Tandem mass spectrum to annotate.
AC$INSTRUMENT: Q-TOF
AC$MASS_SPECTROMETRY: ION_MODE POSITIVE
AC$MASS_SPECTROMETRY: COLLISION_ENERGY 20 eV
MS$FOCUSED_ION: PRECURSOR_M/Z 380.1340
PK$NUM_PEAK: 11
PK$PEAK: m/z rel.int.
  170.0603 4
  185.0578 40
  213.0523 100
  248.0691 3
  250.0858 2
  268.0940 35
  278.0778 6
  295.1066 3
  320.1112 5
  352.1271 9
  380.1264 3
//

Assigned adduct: [M+H]+. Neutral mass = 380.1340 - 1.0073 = 379.1267 Da.
Even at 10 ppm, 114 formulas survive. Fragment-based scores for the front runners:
C14H17F4N5O3 -0.1 ppm, 98%
C17H16F3N5O2 +2.9 ppm, 100%
C17H19F2N5OS -2.9 ppm, 99%
Fragment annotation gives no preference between C17H16F3N5O2 and C17H19F2N5OS; C17H16F3N5O2 is the formula (+2.9 ppm, RDBE 11).
Annotated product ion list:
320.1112 C15H13F3N5+, loss of C2H4O2
268.0940 C14H13F3NO+, loss of C3H4N4O
213.0523 C11H8F3O+, loss of C6H9N5O
185.0578 C10H8F3+, loss of C7H9N5O2
170.0603 C11H8NO+, loss of C6H9F3N4O
Fragmentation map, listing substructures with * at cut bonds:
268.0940 *C1CN(C(=O)C2(c3cccc(C(F)(F)F)c3)CC2)C1
213.0523 *C(=O)C1(c2cccc(C(F)(F)F)c2)CC1
185.0578 *C1(c2cccc(C(F)(F)F)c2)CC1
With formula C17H16F3N5O2, the structure that explains the spectrum is NC(=O)c1cn(C2CN(C(=O)C3(c4cccc(C(F)(F)F)c4)CC3)C2)nn1.
